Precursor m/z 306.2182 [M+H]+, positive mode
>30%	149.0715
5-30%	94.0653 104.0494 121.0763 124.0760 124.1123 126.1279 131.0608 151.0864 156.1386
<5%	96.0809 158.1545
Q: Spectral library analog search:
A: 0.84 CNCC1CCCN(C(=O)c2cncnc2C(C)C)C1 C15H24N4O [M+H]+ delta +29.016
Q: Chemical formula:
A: C17H27N3O2
Q: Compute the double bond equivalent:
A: 6
Q: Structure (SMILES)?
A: COCCC1CCCCN(C(=O)c2cncnc2C(C)C)C1
Q: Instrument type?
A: Bruker timsTOF Pro 2
Q: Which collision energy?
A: 40 eV
Q: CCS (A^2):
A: 172.4
